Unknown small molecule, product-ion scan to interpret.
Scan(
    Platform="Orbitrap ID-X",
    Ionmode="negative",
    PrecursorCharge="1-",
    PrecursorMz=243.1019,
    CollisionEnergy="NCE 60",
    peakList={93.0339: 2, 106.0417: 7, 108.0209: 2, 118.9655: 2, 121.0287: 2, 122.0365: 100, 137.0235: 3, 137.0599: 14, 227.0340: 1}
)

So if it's [M-H]-, the molecule itself is 243.1019 + 1.0073 = 244.1092 Da.
With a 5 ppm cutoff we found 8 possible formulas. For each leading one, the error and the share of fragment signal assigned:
C9H17N4O2P +1.1 ppm, 96%
C15H16O3 -3.1 ppm, 98%
C8H13FN6O2 +3.2 ppm, 96%
The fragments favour C15H16O3 (-3.1 ppm; RDBE 8).
Here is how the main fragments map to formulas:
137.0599 C8H9O2-, loss of C7H6O
122.0365 C7H6O2-, loss of C8H9O
106.0417 C7H6O-, loss of C8H9O2
Substructure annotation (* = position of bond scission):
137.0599 *Cc1cc(O)cc(OC)c1
122.0365 *c1cc(O)cc(OC)c1
106.0417 *Cc1ccccc1O
What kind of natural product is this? Shikimates and Phenylpropanoids > Stilbenoids > Monomeric stilbenes
In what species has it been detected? Dioscorea alata, Dioscorea rotundata and others
Conclusion: Batatasin IV, C15H16O3, COc1cc(O)cc(CCc2ccccc2O)c1.
